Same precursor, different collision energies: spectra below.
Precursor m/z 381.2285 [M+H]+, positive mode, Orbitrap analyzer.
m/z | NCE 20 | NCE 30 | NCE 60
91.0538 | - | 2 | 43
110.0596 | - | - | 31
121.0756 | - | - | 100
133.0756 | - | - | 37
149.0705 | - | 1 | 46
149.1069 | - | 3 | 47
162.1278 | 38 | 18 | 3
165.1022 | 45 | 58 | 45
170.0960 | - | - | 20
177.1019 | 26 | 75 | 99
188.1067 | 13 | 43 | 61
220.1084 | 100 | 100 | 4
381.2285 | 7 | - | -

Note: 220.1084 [C11H14N3O2+] is the top peak at low CE, replaced by 121.0756 [C7H9N2+] once the energy is high.
1. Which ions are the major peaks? 220.1084 C11H14N3O2+, 188.1067 C12H14NO+, 177.1019 C10H13N2O+, 170.0960 C12H12N+, 165.1022 C9H13N2O+, 162.1278 C11H16N+, 149.1069 C9H13N2+, 149.0705 C8H9N2O+
2. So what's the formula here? C22H28N4O2
3. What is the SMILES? C1COCCN1c1ncccc1CNC(=O)N1CCCC1Cc1ccccc1
